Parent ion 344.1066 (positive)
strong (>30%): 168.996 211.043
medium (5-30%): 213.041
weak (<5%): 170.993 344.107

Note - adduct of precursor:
[M+H]+
Mass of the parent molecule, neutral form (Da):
343.0991
Possible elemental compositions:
C17H17N3O3S (+0.8 ppm), C10H23ClN5O2PS (-1.6 ppm), C8H17F4N3O7 (-2.7 ppm), C13H21F3NO2PS (+3.1 ppm), C13H17N3O8 (-6.5 ppm); 76 CHNOPSFCl formulas within 10 ppm
Assigned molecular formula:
C17H17N3O3S
Elemental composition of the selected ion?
C17H18N3O3S+
How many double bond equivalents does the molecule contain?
11
Suggested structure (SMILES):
CCCS(=O)(=O)c1ccccc1C(=O)Nc1nc2ccccc2[nH]1
Instrument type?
Bruker timsTOF Pro 2
Energy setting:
20 eV
CCS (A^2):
172.8
